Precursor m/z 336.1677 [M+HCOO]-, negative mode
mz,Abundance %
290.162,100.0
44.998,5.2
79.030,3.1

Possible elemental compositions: C14H21N5O2 (-0.1 ppm), C14H29NOS2 (+1.5 ppm), C9H22ClN9 (+2.8 ppm), C11H22FN5O3 (-4.0 ppm), C9H21F4N5O (+4.4 ppm); 6 CHNOPSFCl formulas within 5 ppm. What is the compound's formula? C14H21N5O2. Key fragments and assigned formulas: 290.162 C14H20N5O2-, 79.030 C4H3N2-. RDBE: 7. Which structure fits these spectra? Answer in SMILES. CN(C)C(=O)CN1CCC(NC(=O)c2ccnnc2)CC1. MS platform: Orbitrap ID-X. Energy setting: NCE 20.
